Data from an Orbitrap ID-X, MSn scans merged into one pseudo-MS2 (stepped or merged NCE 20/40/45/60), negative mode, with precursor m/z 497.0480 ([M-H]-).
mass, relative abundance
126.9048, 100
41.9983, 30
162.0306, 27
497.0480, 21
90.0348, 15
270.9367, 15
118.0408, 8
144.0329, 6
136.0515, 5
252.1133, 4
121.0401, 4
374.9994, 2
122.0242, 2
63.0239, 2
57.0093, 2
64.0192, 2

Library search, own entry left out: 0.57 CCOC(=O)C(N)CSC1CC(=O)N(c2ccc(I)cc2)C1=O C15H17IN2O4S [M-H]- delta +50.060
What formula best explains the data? C22H19IN4O2
Predicted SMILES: Cc1ccc(C2Nc3ccc(I)cc3C(=O)N2NC(=O)c2ccncc2)c(C)c1
